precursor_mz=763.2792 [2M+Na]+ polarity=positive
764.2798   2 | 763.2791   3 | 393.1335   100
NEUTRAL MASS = 370.1441
FORMULA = C19H19FN4O3
FRAGMENTS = 393.1335 C19H19FN4NaO3+
RDBE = 12
INSTRUMENT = Bruker timsTOF Pro 2
COLLISION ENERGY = 20/40/60 eV combined
CCS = 267.0
